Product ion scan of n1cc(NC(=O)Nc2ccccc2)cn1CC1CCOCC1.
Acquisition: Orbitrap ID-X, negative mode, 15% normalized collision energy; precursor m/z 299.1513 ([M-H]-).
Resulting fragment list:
peaks = [(92.0500, 999, "C6H6N-"), (108.0197, 158, "C4H2N3O-"), (180.1135, 94, "C9H14N3O-"), (206.0923, 44, "C10H12N3O2-"), (299.1505, 277, "C16H19N4O2-")]
